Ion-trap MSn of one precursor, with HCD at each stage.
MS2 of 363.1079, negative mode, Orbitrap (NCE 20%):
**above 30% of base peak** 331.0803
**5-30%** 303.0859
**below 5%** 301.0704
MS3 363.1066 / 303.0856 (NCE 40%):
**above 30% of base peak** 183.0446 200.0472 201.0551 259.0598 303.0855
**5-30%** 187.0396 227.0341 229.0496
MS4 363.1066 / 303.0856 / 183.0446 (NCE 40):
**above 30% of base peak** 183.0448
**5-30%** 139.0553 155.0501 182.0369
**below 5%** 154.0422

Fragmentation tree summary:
C18H19O8-, minus C2H4O2 gives C16H15O6-, minus C4H8O4 gives C12H7O2-
{"adduct": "[M-H]-", "formula": "C18H20O8", "class": "Indanones", "smiles": "COC(=O)CC1CC2(C(=O)c3c(O)cccc3C2(O)C(=O)OC)C(C)O1"}
